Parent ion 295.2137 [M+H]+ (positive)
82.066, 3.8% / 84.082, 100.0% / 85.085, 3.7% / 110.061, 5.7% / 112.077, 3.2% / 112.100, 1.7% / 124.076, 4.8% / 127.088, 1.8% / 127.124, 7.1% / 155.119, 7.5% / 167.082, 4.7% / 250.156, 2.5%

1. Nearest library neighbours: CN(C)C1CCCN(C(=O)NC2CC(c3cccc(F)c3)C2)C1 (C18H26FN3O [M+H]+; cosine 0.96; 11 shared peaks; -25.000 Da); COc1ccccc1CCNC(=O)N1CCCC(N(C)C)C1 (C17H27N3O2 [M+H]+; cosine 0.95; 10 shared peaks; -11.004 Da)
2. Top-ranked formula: C15H26N4O2
3. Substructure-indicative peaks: 84.082 = tetrahydropyridinium (piperidine type)
4. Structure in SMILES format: Cc1noc(C)c1CCNC(=O)N1CCCC(N(C)C)C1
5. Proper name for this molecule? N-[2-(3,5-dimethyl-1,2-oxazol-4-yl)ethyl]-3-(dimethylamino)piperidine-1-carboxamide
6. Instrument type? Bruker timsTOF Pro 2
7. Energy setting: 40 eV
8. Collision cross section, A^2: 159.4
